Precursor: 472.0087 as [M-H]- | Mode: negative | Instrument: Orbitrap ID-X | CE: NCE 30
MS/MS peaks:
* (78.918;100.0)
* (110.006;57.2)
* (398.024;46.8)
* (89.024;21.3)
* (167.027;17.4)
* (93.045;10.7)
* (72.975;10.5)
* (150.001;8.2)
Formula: C19H16BrN5O3S
Smiles: Cn1ncc(Br)c1C(=O)Oc1cccc(C=NNC(=O)CSc2ccccn2)c1
